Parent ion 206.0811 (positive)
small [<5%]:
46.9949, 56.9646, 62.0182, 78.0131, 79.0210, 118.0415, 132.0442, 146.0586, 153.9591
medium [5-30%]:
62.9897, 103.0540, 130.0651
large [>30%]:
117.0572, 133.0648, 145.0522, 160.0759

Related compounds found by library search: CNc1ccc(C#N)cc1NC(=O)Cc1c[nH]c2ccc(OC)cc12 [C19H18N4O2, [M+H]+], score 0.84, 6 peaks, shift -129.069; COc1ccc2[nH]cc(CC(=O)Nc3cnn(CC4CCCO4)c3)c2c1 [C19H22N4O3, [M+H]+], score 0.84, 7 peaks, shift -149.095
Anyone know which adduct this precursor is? [M+H]+
Which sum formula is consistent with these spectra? C11H11NO3
Rings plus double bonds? 7
Classification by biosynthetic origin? Alkaloids > Tryptophan alkaloids
Resolved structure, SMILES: COc1ccc2[nH]cc(CC(=O)O)c2c1
Structure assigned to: 5-Methoxyindole-3-acetic acid
Which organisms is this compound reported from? Solanum lycopersicum
Instrument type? Orbitrap ID-X
Energy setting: 60% (normalized)
